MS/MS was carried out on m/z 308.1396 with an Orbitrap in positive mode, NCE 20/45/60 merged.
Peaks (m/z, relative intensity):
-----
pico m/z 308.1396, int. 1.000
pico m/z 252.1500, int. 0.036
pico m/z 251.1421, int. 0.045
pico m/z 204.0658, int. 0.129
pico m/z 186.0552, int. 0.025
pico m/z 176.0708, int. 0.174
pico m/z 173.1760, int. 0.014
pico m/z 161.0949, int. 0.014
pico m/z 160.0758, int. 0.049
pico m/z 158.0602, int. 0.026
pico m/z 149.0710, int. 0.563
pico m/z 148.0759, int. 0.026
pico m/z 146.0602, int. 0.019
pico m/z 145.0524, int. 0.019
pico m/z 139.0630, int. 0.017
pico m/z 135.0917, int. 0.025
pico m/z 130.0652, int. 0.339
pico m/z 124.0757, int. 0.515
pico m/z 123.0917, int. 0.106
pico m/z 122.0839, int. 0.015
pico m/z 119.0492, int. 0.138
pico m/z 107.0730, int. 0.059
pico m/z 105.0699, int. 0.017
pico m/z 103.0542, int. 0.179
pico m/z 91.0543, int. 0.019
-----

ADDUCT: [M+H]+
FORMULA: C18H17N3O2
SMILES: Cc1ccc(-c2ocnc2C(=O)Nc2cc(C)nc(C)c2)cc1
